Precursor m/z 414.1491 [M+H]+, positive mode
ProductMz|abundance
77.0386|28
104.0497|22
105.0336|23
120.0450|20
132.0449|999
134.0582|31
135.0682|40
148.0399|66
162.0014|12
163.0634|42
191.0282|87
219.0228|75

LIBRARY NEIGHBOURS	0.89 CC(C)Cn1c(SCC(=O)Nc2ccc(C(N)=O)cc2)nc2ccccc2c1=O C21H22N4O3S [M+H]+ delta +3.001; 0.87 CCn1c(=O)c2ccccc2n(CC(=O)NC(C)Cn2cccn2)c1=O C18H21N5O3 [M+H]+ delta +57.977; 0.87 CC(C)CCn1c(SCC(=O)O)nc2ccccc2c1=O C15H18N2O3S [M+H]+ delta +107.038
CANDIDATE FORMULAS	C15H22F3N3O7 (+2.0 ppm), C21H23N3O4S (+2.2 ppm), C14H27ClF3NO7 (-2.4 ppm), C9H27Cl2FN9O2P (+7.7 ppm); 161 CHNOPSFCl formulas within 10 ppm
FORMULA	C21H23N3O4S
FRAGMENTS	191.0282 C9H7N2OS+, 148.0399 C8H6NO2+, 132.0449 C8H6NO+
DIAGNOSTIC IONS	77.0386 = phenyl
SMILES	CCCn1c(SCC(=O)Nc2ccc(OC)c(OC)c2)nc2ccccc2c1=O
INSTRUMENT	Bruker timsTOF Pro 2
COLLISION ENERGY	60 eV
CCS	201.8
